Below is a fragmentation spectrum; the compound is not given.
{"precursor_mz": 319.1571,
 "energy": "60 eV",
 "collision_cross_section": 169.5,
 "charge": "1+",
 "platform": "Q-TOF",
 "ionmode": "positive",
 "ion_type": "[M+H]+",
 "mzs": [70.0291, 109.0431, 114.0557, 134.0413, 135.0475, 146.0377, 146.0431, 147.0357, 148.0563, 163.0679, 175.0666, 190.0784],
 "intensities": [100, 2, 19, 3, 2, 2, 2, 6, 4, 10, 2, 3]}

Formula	C16H19FN4O2
Smiles	N#Cc1c(F)cccc1N1CCN(C(=O)N2CCOCC2)CC1
Name	2-fluoro-6-[4-(morpholine-4-carbonyl)piperazin-1-yl]benzonitrile
